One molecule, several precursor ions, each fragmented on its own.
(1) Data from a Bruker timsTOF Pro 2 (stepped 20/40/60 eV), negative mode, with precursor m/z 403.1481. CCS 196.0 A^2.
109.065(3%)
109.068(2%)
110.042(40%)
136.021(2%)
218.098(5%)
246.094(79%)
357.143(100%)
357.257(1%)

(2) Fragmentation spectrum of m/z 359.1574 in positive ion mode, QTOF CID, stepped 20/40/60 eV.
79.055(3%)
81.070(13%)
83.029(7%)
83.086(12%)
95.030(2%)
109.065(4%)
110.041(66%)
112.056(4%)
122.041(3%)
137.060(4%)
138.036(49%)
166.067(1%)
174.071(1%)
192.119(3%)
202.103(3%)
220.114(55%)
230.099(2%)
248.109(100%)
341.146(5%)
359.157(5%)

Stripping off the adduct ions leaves 358.1499 from 403.1481 as [M+HCOO]-; 358.1501 from 359.1574 as [M+H]+.
formula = C20H20F2N2O2
fragments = from the [M+HCOO]- precursor, 357.143 C20H19F2N2O2-; 110.042 C6H5FN-
smiles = O=C(Nc1ccc(F)cc1)C1CCC(C(=O)Nc2ccc(F)cc2)CC1
